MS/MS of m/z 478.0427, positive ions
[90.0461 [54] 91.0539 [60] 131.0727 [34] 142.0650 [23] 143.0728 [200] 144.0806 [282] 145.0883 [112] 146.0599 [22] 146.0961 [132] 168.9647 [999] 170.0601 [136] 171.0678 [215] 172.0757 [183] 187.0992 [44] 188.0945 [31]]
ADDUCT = [M+H]+
FORMULA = C20H20BrN3O4S
NAME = N-[4-(3-{[(4-BROMOPHENYL)METHYL]SULFAMOYL}-4-METHYLPHENYL)-3-METHYL-1,2-OXAZOL-5-YL]ACETAMIDE
SMILES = CC(=O)Nc1onc(C)c1-c1ccc(C)c(S(=O)(=O)NCc2ccc(Br)cc2)c1
INSTRUMENT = Orbitrap ID-X
COLLISION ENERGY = 60% (normalized)
